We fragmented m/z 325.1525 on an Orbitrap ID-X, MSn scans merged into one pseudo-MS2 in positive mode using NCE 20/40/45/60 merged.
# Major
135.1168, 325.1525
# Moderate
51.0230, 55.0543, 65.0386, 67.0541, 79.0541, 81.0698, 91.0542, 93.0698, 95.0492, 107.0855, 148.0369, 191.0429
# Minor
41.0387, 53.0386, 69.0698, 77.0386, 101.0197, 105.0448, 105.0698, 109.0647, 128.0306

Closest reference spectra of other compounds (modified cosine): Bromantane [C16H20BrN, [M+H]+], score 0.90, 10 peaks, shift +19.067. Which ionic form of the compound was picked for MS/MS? [M+H]+. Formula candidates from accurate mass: C17H19F3N2O (+0.9 ppm), C13H21N6O2P (-3.5 ppm), C14H21ClN6O (-4.1 ppm), C20H18F2N2 (+4.4 ppm); 23 CHNOPSFCl formulas within 5 ppm. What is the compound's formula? C17H19F3N2O. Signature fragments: 77.0386 = phenyl. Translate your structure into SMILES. O=C(Nc1ccc(F)c(F)c1F)NC12CC3CC(CC(C3)C1)C2.
